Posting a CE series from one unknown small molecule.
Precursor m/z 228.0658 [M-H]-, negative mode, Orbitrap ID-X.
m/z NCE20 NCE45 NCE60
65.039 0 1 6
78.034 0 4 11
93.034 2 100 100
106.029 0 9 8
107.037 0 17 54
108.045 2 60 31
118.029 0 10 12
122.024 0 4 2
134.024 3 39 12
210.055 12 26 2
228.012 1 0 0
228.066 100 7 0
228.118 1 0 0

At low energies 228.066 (C13H10NO3-) dominates the spectrum; 93.034 (C6H5O-) does so at high energies.
1. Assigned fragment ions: 210.055 C13H8NO2-, 134.024 C7H4NO2-, 118.029 C7H4NO-, 108.045 C6H6NO-, 107.037 C6H5NO-, 93.034 C6H5O-, 78.034 C5H4N-
2. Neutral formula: C13H11NO3
3. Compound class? Benzene and substituted derivatives / Anilides
4. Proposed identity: osalmid
5. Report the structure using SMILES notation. O=C(Nc1ccc(O)cc1)c1ccccc1O
